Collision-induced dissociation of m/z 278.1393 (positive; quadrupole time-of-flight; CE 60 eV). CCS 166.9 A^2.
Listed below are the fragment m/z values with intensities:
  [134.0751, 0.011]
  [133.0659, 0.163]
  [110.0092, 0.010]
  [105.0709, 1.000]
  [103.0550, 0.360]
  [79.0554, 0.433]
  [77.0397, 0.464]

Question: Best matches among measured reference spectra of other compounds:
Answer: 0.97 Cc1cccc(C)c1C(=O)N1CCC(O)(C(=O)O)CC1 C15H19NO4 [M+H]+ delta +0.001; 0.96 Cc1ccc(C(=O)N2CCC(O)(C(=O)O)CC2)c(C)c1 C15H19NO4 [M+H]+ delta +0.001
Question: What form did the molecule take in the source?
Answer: [M+H]+
Question: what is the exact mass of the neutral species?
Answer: 277.1314
Question: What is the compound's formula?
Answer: C15H19NO4
Question: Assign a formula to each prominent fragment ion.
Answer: 105.0709 C8H9+, 79.0554 C6H7+, 77.0397 C6H5+
Question: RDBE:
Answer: 7
Question: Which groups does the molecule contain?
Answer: carboxylic acid, amide, alcohol, benzene ring, piperidine
Question: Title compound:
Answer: 1-(3,4-dimethylbenzoyl)-4-hydroxypiperidine-4-carboxylic acid
Question: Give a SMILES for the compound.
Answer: Cc1ccc(C(=O)N2CCC(O)(C(=O)O)CC2)cc1C
